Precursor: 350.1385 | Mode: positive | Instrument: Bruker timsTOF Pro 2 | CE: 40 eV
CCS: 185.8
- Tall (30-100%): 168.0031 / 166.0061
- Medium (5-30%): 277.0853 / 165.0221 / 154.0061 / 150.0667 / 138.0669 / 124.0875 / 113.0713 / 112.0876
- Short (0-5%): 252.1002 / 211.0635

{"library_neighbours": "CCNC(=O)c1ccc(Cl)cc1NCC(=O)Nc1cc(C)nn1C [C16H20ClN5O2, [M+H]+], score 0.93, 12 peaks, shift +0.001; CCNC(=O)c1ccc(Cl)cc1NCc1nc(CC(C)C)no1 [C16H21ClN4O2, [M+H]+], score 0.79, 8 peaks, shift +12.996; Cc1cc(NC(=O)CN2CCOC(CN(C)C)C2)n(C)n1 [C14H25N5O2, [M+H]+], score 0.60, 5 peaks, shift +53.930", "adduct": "[M+H]+", "neutral_mass": "349.1306", "candidate_formulas": "C16H20ClN5O2 (+1.9 ppm), C11H25F2N3O3S2 (+2.0 ppm), C14H25ClN3O3P (-2.8 ppm), C10H20F4N5O2P (+6.2 ppm); 71 CHNOPSFCl formulas within 10 ppm", "formula": "C16H20ClN5O2", "fragments": "166.0061 C8H5ClNO+, 150.0667 C7H8N3O+, 138.0669 C6H8N3O+, 124.0875 C6H10N3+, 112.0876 C5H10N3+", "smiles": "CCNC(=O)c1cc(Cl)ccc1NCC(=O)Nc1cc(C)nn1C"}
